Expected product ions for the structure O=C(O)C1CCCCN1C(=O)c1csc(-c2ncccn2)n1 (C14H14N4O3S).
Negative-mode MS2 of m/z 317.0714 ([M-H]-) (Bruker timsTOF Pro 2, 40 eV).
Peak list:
Peak m/z	norm. int.
168.049	100
273.081	29
193.043	28
161.073	22
245.088	7
149.004	5
150.998	3
299.065	2
107.049	2
79.031	2
Collision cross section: 181.0
